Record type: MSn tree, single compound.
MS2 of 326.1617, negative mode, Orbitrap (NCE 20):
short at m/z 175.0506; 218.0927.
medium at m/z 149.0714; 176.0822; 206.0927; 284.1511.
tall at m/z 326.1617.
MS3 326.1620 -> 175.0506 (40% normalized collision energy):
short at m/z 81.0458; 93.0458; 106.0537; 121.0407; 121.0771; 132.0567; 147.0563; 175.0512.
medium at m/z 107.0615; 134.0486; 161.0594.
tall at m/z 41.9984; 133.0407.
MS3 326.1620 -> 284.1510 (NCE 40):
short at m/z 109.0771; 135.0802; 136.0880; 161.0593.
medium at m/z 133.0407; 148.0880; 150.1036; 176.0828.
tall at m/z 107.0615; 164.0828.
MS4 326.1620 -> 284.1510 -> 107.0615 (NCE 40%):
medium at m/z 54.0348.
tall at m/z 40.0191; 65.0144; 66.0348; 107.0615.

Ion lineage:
C17H20N5O2- -(C8H13N3)-> C9H7N2O2-
C17H20N5O2- -(C2H2O)-> C15H18N5O- -(C9H11N3O)-> C6H7N2-
ADDUCT: [M-H]-
FORMULA: C17H21N5O2
SMILES: CC(=O)Nc1cccc(NC(=O)CN2Cc3cn[nH]c3C(C)C2)c1
NAME: N-(3-acetamidophenyl)-2-{7-methyl-2H,4H,5H,6H,7H-pyrazolo[4,3-c]pyridin-5-yl}acetamide
